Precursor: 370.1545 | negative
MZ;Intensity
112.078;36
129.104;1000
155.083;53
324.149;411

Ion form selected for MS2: [M+HCOO]-. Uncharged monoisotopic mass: 325.1557. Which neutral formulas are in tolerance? C16H24ClN3O2 (+1.8 ppm), C9H18F3N9O (-7.2 ppm), C13H24FNO7 (+8.0 ppm); 31 CHNOPSFCl formulas within 10 ppm. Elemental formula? C16H24ClN3O2. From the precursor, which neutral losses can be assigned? CH2O2 (formic acid from the adduct) to 324.149. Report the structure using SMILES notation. CCCNC(=O)C(C)NC(=O)NC(CC)c1ccc(Cl)cc1. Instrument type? Bruker timsTOF Pro 2. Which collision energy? 20/40/60 eV combined. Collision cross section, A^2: 192.1.
